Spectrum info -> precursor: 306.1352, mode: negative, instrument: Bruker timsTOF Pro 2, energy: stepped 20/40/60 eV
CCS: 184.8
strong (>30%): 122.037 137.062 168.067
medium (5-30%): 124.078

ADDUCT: [M-H]-
FORMULA: C16H21NO5
FRAGMENTS: 168.067 C8H10NO3-, 137.062 C8H9O2-, 122.037 C7H6O2-
SMILES: COc1cc(C)ccc1OCCC(=O)N1CCC(C(=O)O)C1
